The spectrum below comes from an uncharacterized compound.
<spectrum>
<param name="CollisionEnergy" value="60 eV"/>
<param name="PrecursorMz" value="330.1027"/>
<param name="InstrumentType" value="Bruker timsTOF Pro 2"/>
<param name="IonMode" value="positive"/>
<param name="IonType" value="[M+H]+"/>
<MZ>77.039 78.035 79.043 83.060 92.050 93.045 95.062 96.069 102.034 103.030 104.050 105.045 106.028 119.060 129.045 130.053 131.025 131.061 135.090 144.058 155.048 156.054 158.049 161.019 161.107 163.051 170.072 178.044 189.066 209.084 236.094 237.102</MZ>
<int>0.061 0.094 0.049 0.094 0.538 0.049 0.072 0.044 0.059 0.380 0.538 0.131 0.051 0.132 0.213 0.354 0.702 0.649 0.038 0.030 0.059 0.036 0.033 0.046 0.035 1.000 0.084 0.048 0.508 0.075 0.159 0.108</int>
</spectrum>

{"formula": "C15H15N5O2S", "smiles": "n1c(N)cc(C)nc1SCc1cn2cccc(C(=O)OC)c2n1"}
